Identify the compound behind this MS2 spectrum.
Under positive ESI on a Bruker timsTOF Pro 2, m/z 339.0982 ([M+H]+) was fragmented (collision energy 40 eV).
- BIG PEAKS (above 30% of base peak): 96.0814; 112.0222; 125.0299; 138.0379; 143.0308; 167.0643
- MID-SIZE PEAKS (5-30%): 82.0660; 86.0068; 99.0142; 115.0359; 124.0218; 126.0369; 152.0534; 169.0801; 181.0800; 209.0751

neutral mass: 338.0901
formula: C16H16F2N2O2S
groups: amide, benzene ring, piperidine, thiazole, aryl fluoride
smiles: O=C(COc1cc(F)cc(F)c1)N1CCC(c2nccs2)CC1
name: 2-(3,5-difluorophenoxy)-1-[4-(1,3-thiazol-2-yl)piperidin-1-yl]ethan-1-one
